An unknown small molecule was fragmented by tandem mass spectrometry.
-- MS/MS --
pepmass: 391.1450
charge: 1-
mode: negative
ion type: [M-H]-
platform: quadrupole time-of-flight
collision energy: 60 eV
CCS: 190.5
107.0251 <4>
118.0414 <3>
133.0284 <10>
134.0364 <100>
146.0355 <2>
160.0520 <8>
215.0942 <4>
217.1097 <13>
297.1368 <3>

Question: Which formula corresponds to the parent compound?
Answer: C18H24N4O4S
Question: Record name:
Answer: 3-(1-{2-[1-(methanesulfonylmethyl)cyclopropyl]acetyl}piperidin-4-yl)-1H,2H,3H-imidazo[4,5-b]pyridin-2-one
Question: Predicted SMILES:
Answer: CS(=O)(=O)CC1(CC(=O)N2CCC(n3c(=O)[nH]c4cccnc43)CC2)CC1
